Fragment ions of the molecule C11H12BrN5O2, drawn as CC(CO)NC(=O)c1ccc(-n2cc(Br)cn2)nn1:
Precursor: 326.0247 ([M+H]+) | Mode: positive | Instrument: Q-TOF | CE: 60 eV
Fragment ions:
INTENSE (>30%): m/z 77.0152 [C4HN2+], 104.0258 [C5H2N3+], 171.9499
MODERATE (5-30%): m/z 116.0375
